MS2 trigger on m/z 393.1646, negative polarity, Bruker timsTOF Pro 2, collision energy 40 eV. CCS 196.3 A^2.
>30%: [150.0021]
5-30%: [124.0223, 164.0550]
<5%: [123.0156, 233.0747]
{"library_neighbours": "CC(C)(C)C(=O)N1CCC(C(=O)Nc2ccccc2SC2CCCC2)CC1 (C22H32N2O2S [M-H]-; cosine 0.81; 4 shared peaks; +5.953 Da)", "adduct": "[M-H]-", "neutral_mass": "394.1715", "candidate_formulas": "C23H26N2O2S (+1.0 ppm), C13H27FN8OS2 (-3.7 ppm), C11H23F5N8S (+8.2 ppm); 111 CHNOPSFCl formulas within 10 ppm", "formula": "C23H26N2O2S", "smiles": "C=CCSc1ccccc1NC(=O)C1CCCN(C(=O)c2ccc(C)cc2)C1"}
